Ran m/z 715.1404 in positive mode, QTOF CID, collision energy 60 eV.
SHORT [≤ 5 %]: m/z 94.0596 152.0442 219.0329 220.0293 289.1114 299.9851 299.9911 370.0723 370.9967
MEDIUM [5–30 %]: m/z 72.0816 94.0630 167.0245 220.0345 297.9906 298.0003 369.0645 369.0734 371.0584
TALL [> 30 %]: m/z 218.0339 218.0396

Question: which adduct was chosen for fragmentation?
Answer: [2M+Na]+
Question: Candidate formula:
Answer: C14H19ClN2O4S
Question: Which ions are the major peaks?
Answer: 218.0339 C10H10ClNNaO+; 167.0245 C5H8N2NaOS+; 94.0630 C4H9NNa+; 72.0816 C4H10N+
Question: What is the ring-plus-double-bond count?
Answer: 6
Question: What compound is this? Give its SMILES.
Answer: c1(CC(CNS(=O)(=O)N2CCCC2)C(=O)O)ccc(Cl)cc1
Question: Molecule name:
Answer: 2-[(4-chlorophenyl)methyl]-3-[(pyrrolidine-1-sulfonyl)amino]propanoic acid
